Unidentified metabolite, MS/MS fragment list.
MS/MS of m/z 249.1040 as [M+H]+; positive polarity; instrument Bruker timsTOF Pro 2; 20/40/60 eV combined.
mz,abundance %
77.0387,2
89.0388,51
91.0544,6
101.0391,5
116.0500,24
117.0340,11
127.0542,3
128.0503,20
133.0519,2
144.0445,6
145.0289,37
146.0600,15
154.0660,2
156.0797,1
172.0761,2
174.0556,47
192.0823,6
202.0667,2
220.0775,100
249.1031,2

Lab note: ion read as [M+H]+, so M = 249.1040 - 1.0073 = 248.0967 Da.
Tolerance 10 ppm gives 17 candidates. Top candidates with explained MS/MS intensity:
C6H13FN8S -0.3 ppm, 99%
C13H13FN2O2 +2.5 ppm, 100%
C6H10F2N8O +8.7 ppm, 100%
Explained-intensity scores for C13H13FN2O2 and C6H10F2N8O are indistinguishable; the molecular formula is C13H13FN2O2 (+2.5 ppm, RDBE 8).
Working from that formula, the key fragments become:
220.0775 C12H11FNO2+, loss of CH3N
192.0823 C11H11FNO+, loss of C2H3NO
174.0556 C10H8NO2+, loss of C3H6FN
146.0600 C9H8NO+, loss of C4H6FNO
145.0289 C9H5O2+, loss of C4H9FN2
128.0503 C6H7FNO+, loss of C7H7NO
117.0340 C8H5O+, loss of C5H9FN2O
116.0500 C8H6N+, loss of C5H8FNO2
89.0388 C7H5+, loss of C6H9FN2O2
Substructures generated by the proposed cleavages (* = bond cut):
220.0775 *C(=O)c1ccccc1C(*)C(=O)N1CC(F)C1
192.0823 *c1ccccc1C(*)C(=O)N1CC(F)C1
174.0556 *C(=O)C1CNC(=O)c2ccccc21
146.0600 *C1CNC(=O)c2ccccc21
The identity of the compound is O=C1NCC(C(=O)N2CC(F)C2)c2ccccc21, formula C13H13FN2O2.
